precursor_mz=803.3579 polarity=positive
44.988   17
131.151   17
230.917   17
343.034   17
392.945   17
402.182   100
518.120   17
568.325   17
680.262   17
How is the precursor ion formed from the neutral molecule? [2M+H]+
Top-ranked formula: C24H23N3O3
Instrument: Bruker timsTOF Pro 2
Energy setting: 40 eV
CCS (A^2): 261.2
